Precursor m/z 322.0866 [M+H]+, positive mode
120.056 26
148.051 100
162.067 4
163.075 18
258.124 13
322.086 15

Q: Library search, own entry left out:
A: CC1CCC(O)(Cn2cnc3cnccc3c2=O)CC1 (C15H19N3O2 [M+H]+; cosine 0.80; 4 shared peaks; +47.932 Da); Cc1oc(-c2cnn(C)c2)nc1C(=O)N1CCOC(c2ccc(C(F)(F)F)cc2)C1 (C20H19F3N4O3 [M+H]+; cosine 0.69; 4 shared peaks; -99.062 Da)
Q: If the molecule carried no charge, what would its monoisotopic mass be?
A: 321.0783
Q: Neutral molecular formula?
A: C14H15N3O4S
Q: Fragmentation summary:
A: 162.067 C8H8N3O+, 148.051 C7H6N3O+, 120.056 C6H6N3+
Q: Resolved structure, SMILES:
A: C1(C)C(=O)Nc2cccnc2N1S(=O)(=O)c1cc(C)oc1C
Q: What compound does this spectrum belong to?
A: 4-[(2,5-dimethylfuran-3-yl)sulfonyl]-3-methyl-1H,2H,3H,4H-pyrido[2,3-b]pyrazin-2-one
Q: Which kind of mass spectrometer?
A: Bruker timsTOF Pro 2
Q: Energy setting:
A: stepped 20/40/60 eV
Q: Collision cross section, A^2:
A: 167.7
